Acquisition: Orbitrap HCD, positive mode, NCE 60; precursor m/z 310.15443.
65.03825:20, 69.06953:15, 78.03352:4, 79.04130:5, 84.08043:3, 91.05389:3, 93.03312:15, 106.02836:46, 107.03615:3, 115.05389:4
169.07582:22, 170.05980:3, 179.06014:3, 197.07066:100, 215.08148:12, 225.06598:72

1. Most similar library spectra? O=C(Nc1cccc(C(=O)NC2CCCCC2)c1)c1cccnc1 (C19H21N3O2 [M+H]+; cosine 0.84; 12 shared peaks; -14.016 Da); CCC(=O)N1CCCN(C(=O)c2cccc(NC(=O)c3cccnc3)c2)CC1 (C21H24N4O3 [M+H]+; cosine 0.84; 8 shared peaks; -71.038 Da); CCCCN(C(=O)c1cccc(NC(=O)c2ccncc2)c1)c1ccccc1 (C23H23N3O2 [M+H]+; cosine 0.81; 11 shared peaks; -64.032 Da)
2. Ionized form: [M+H]+
3. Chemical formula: C18H19N3O2
4. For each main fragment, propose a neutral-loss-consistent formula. 225.06598 C13H9N2O2+; 197.07066 C12H9N2O+; 169.07582 C11H9N2+; 106.02836 C6H4NO+; 65.03825 C5H5+
5. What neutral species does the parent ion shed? C5H11N (piperidine) to 225.06598
6. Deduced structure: O=C(Nc1cccc(C(=O)N2CCCCC2)c1)c1ccncc1
7. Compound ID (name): N-[3-(1-piperidinylcarbonyl)phenyl]isonicotinamide
